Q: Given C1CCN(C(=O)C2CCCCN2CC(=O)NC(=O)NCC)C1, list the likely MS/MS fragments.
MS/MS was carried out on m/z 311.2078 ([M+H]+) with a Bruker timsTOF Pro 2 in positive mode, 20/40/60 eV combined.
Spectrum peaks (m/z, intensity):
84.081 <9.8> C5H10N+
96.081 <27.2> C6H10N+
124.076 <2.4> C7H10NO+
139.087 <40.6> C7H11N2O+
141.102 <10.0> C7H13N2O+
167.082 <100.0> C8H11N2O2+
195.150 <12.6> C11H19N2O+
266.150 <89.5> C13H20N3O3+
CCS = 175.1
